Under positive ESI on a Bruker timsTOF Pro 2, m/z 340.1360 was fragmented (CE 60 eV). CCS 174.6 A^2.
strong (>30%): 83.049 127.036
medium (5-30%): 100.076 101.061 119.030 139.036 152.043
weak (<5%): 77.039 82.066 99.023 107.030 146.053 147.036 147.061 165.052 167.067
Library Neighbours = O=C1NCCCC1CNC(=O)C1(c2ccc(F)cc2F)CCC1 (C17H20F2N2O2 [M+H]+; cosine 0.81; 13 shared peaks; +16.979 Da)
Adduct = [M+H]+
Formula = C17H19F2NO4
Fragments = 167.067 C10H9F2+, 152.043 C9H6F2+, 139.036 C8H5F2+, 127.036 C7H5F2+, 101.061 C5H9O2+, 100.076 C5H10NO+, 83.049 C5H7O+, 82.066 C5H8N+
Smiles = CC1CC(C(=O)NC2(c3ccc(F)cc3F)CCC2)OC1C(=O)O
